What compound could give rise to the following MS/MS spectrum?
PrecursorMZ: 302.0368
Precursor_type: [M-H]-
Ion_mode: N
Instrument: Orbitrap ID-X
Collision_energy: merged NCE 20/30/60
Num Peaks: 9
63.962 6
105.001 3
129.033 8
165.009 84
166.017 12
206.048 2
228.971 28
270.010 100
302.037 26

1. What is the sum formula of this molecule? C11H14ClN3O3S
2. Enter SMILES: COC(C)CS(=O)(=O)Nc1cc(Cl)cc2cn[nH]c12
